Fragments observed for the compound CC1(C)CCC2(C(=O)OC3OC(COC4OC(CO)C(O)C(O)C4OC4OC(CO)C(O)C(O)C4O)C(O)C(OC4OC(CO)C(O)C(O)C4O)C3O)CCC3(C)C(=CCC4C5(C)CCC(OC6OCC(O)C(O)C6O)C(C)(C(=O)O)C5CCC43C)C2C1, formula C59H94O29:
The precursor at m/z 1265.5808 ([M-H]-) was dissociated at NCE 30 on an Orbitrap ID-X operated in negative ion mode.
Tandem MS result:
617.367,"0.46" C35H53O9-
423.326,"0.61"
383.117,"0.99" C14H23O12-
263.076,"0.39" C10H15O8-
221.066,"1.00" C8H13O7-
179.056,"0.90" C6H11O6-
161.045,"0.29" C6H9O5-
149.046,"0.25" C5H9O5-
131.034,"0.26" C5H7O4-
125.024,"0.43" C6H5O3-
119.034,"0.18" C4H7O4-
113.024,"0.34" C5H5O3-
101.024,"0.32" C4H5O3-
89.024,"0.89" C3H5O3-
71.014,"0.38" C3H3O2-
59.014,"0.28" C2H3O2-
